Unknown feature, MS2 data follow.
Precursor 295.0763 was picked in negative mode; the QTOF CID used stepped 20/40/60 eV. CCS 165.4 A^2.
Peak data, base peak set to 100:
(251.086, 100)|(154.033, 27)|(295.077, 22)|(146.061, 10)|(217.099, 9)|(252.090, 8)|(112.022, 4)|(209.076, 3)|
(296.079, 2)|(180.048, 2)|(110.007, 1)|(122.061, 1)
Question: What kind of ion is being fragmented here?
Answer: [M-H]-
Question: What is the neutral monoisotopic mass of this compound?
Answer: 296.0831
Question: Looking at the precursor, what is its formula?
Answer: C13H15N2O4S-
Question: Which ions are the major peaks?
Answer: 251.086 C12H15N2O2S-, 154.033 C7H8NOS-, 112.022 C5H6NS-
Question: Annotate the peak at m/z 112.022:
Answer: C5H6NS-
Question: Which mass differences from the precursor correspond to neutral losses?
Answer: CO2 (carbon dioxide) to 251.086
Question: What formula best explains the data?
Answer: C13H16N2O4S
Question: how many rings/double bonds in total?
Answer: 7
Question: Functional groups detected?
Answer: carboxylic acid; amide; pyrrolidine; thiophene
Question: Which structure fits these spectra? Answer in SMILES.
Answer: CC(=O)NCc1ccc(C(=O)N2CCCC2C(=O)O)s1
